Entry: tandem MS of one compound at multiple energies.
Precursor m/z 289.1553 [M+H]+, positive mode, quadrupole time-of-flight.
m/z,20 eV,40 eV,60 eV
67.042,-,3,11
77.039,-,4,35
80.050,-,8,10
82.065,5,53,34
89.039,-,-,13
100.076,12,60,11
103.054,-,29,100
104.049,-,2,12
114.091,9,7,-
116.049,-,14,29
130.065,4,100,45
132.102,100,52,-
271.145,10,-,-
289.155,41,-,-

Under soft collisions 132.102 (C6H14NO2+) leads; under hard collisions 103.054 (C8H7+) leads.
1. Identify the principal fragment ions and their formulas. 271.145 C16H19N2O2+, 132.102 C6H14NO2+, 130.065 C9H8N+, 116.049 C8H6N+, 104.049 C7H6N+, 103.054 C8H7+, 100.076 C5H10NO+, 89.039 C7H5+
2. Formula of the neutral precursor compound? C16H20N2O3
3. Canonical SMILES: c1(C#N)ccc(CCC(=O)N2CC(OC)CC2CO)cc1
4. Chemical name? 4-{3-[(2S,4R)-2-(hydroxymethyl)-4-methoxypyrrolidin-1-yl]-3-oxopropyl}benzonitrile
